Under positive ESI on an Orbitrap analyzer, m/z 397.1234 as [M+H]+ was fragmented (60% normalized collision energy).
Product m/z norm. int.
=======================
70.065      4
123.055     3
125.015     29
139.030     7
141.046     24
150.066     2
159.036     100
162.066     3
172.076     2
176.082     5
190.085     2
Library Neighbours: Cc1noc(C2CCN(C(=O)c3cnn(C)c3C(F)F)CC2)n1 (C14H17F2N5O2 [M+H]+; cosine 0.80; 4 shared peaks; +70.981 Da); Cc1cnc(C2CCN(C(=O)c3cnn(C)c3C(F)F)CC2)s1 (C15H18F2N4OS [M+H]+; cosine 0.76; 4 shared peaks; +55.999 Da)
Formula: C18H19ClF2N4O2
Precursor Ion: C18H20ClF2N4O2+
Rdbe: 10
Smiles: Cn1cc(C(=O)N2CCN(C(=O)Cc3ccc(Cl)cc3)CC2)c(C(F)F)n1
